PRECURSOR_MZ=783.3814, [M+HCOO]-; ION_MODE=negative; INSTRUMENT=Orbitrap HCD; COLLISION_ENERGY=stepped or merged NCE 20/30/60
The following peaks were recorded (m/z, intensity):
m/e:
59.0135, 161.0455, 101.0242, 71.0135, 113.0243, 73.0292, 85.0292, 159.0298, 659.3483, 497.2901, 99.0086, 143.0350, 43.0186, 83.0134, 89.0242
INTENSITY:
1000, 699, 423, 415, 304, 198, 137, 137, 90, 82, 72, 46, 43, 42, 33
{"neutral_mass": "738.3827", "formula": "C38H58O14", "fragments": "161.0455 C6H9O5-; 101.0242 C4H5O3-; 59.0135 C2H3O2-", "name": "Urechitoxin", "smiles": "COC1CC(OC2CCC3(C)C(CCC4C3CCC3(C)C(C5=CC(=O)OC5)C(OC(C)=O)CC43O)C2)OC(C)C1OC1OC(CO)C(O)C(O)C1O", "reported_from": "Pentalinon luteum, Nerium oleander"}
